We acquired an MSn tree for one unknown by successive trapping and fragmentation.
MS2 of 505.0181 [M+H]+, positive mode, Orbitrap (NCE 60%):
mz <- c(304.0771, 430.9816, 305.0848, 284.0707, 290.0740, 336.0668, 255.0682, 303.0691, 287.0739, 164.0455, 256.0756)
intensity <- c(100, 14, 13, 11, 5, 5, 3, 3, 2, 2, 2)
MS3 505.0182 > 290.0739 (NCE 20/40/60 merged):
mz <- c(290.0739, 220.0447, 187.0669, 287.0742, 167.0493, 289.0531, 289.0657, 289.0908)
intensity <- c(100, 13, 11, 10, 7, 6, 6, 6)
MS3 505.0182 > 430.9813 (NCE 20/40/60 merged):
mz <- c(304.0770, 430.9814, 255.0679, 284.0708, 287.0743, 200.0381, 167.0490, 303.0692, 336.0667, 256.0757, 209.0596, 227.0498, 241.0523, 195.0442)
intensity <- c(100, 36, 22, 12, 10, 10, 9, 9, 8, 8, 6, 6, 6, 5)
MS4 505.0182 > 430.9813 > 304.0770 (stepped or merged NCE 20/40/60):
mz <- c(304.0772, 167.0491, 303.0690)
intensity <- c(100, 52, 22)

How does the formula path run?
C17H16F2IN4O4+ -(C3H6O2)-> C14H10F2IN4O2+ -(I)-> C14H10F2N4O2+
State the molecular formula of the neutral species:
C17H15F2IN4O4
Likely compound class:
Pyridopyrimidines / Pyrido2,3-dpyrimidines
Structure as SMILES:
Cn1c(=O)c(F)c(Nc2ccc(I)cc2F)c2c(=O)n(CC(O)CO)cnc21
